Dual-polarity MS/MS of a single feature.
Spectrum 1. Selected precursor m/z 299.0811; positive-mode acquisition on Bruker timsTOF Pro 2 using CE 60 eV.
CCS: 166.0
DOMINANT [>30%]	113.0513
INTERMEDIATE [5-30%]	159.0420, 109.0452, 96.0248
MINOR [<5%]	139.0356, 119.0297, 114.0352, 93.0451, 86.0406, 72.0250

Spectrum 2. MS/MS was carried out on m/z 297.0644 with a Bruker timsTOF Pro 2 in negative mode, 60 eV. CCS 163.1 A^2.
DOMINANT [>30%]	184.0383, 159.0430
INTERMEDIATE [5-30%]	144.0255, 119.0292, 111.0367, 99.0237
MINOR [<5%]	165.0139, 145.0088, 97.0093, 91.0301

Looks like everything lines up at 298.0738 from 299.0811 as [M+H]+; 298.0717 from 297.0644 as [M-H]- neutral.
Formula	C14H10F4N2O
Fragments	from the [M-H]- precursor, 184.0383 C9H5F3N-; 159.0430 C8H6F3-; 119.0292 C8H4F-; 111.0367 C5H4FN2-; 99.0237 C8H3-
Smiles	O=C(Cc1cccc(C(F)(F)F)c1)Nc1ccncc1F
